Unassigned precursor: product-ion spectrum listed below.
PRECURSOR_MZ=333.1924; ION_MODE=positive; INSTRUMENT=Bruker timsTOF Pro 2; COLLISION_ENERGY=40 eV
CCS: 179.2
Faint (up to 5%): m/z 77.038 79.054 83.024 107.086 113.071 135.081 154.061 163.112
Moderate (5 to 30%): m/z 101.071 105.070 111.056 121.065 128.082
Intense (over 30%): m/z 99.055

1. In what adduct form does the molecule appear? [M+H]+
2. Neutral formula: C17H24N4O3
3. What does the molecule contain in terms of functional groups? urea; benzene ring
4. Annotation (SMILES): Cc1noc(CCNC(=O)NC(C)COc2c(C)cccc2C)n1
